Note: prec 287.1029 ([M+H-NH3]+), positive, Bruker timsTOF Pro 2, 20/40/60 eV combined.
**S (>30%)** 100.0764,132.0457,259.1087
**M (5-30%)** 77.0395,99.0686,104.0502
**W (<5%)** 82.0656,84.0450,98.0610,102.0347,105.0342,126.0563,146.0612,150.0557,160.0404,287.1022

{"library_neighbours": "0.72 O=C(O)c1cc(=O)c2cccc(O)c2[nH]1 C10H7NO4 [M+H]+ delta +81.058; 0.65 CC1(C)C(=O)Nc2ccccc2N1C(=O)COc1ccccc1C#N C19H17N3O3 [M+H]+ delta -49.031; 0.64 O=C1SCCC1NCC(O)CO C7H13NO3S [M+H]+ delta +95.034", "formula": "C15H17N3O4", "precursor_ion": "C15H15N2O4+", "neutral_losses": "CO (carbon monoxide) to 259.1087", "rdbe": "9", "smiles": "CC1OCCN(C(=O)Cc2noc3ccccc23)C1C(N)=O"}
